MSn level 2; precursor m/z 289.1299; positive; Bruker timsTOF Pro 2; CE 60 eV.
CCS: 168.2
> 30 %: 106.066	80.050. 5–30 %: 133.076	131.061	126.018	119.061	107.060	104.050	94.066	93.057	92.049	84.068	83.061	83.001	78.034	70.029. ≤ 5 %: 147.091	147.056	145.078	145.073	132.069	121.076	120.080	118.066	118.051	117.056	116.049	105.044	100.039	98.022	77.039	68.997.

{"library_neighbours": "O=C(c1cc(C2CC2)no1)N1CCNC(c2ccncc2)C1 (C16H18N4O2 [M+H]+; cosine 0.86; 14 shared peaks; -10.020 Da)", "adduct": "[M+H]+", "formula": "C14H16N4O3", "smiles": "n1cccc(C2CN(C(=O)c3cc(OC)no3)CCN2)c1"}
